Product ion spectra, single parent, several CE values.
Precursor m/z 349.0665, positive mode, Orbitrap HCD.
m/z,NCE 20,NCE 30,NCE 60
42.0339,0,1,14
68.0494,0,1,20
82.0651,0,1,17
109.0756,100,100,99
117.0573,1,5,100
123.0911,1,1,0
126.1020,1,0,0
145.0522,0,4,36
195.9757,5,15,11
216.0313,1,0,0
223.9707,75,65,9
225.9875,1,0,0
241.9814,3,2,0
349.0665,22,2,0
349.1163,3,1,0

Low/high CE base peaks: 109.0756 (C6H9N2+) / 117.0573 (C8H7N+).
Which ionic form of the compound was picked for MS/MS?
[M+H]+
Peak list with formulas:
223.9707 C9H7BrNO+; 195.9757 C8H7BrN+; 145.0522 C9H7NO+; 117.0573 C8H7N+; 109.0756 C6H9N2+; 42.0339 C2H4N+
Deduce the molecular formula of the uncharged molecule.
C15H17BrN4O
Give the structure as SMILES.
c1(CCNC(=O)c2cc(Br)cnc2C2CC2)cnn(C)c1
